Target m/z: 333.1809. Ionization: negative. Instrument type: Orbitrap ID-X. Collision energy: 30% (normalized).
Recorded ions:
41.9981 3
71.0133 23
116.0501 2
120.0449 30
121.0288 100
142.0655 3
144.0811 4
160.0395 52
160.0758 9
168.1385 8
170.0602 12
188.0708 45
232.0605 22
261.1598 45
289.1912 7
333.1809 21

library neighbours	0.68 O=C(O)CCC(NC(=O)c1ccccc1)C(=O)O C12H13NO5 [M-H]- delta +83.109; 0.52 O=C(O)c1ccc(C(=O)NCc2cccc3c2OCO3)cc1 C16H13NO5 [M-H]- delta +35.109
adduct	[M-H]-
neutral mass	334.1893
formula	C18H26N2O4
class	Carboxylic acids and derivatives / Amino acids, peptides, and analogues
smiles	CCCN(CCC)C(=O)C(CCC(=O)O)NC(=O)c1ccccc1
name	proglumide
